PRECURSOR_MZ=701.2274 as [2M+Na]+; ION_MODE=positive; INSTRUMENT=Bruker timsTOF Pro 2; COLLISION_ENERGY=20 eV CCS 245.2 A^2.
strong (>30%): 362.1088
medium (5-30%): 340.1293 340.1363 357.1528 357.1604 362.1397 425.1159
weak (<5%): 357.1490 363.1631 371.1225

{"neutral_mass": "339.1195", "formula": "C16H16F3N3O2", "precursor_ion": "C32H32F6N6NaO4+"}
